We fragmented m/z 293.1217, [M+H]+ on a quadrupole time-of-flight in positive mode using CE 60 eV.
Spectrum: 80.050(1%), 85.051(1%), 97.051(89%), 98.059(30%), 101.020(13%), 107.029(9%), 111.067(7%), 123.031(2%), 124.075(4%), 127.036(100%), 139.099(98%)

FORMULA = C14H14F2N4O
NAME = 2-(3,4-difluorophenyl)-N-{5H,6H,7H,8H-[1,2,4]triazolo[4,3-a]pyridin-3-yl}acetamide
SMILES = c1(F)ccc(CC(=O)Nc2nnc3n2CCCC3)cc1F
